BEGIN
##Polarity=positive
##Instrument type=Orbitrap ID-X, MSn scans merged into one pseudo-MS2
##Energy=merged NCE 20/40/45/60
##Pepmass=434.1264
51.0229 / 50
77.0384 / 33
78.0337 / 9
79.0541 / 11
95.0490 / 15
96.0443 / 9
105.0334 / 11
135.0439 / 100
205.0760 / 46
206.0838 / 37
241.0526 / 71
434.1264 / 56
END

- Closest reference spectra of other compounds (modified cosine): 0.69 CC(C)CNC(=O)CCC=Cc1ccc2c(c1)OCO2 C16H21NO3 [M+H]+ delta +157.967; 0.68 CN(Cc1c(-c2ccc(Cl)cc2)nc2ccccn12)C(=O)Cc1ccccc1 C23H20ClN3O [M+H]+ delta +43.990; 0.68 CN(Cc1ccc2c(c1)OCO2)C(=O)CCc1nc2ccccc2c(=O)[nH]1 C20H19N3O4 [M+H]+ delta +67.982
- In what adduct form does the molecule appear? [M+H]+
- What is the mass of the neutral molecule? 433.1193
- Neutral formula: C24H20ClN3O3
- Key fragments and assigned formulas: 241.0526 C14H10ClN2+; 206.0838 C14H10N2+; 205.0760 C14H9N2+; 135.0439 C8H7O2+; 77.0384 C6H5+
- Can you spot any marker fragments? 135.0439 = methylenedioxybenzyl or methoxybenzoyl, 77.0384 = phenyl
- Which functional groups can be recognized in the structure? amide; benzene ring; pyridine; imidazole; aryl chloride
- Structure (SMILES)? O=C(CCc1c(-c2ccc(Cl)cc2)nc2ccccn12)NCc1ccc2c(c1)OCO2
- Identity: N-[(2H-1,3-BENZODIOXOL-5-YL)METHYL]-3-[2-(4-CHLOROPHENYL)IMIDAZO[1,2-A]PYRIDIN-3-YL]PROPANAMIDE
